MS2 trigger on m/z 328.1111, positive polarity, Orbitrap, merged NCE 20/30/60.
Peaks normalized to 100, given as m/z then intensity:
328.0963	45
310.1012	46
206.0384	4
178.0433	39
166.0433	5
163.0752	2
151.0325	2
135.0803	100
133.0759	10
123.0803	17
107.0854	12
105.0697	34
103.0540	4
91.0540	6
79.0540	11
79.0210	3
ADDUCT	[M+H]+
FORMULA	C17H17N3O2S
FRAGMENTS	310.1012 C17H16N3OS+; 178.0433 C8H8N3S+; 135.0803 C9H11O+; 123.0803 C8H11O+; 107.0854 C8H11+; 105.0697 C8H9+; 91.0540 C7H7+; 79.0540 C6H7+
NEUTRAL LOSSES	H2O (water) to 310.1012
SMILES	Cc1cc(C)cc(OCC(=O)Nc2c(C)ccc3nsnc23)c1
